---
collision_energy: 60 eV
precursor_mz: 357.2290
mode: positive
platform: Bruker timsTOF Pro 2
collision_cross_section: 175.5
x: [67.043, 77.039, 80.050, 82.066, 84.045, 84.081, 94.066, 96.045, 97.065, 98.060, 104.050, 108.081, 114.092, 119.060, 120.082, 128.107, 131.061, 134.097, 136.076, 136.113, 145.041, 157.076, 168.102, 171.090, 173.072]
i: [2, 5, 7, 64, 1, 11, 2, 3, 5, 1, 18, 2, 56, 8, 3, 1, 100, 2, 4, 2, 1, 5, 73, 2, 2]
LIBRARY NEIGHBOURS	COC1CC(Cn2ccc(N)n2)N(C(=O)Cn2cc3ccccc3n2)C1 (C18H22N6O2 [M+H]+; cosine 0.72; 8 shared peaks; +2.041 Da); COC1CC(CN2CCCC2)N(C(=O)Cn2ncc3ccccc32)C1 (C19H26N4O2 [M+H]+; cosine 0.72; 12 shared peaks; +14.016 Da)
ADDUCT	[M+H]+
FORMULA	C20H28N4O2
FRAGMENTS	168.102 C9H14NO2+; 131.061 C8H7N2+; 114.092 C6H12NO+; 84.081 C5H10N+; 82.066 C5H8N+
DIAGNOSTIC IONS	77.039 = phenyl
SMILES	COC1CC(CN2CCCC2)N(C(=O)CCn2cnc3ccccc32)C1
